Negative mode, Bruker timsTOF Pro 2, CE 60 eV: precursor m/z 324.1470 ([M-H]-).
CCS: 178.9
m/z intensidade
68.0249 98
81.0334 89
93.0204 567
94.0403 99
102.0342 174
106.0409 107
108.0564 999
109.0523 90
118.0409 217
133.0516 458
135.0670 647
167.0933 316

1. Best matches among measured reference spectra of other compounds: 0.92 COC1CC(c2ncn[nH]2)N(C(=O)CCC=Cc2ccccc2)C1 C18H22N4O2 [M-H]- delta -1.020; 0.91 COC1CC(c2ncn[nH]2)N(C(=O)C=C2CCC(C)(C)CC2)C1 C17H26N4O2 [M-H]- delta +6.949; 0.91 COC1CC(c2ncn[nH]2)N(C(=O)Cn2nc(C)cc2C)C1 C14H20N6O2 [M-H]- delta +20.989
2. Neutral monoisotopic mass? 325.1539
3. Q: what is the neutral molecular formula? C17H19N5O2
4. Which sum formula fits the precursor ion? C17H18N5O2-
5. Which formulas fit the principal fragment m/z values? 135.0670 C6H7N4-; 108.0564 C5H6N3-; 93.0204 C3HN4-
6. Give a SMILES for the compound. N1(C(=O)CCc2ccc(C#N)cc2)CC(OC)CC1c1ncn[nH]1
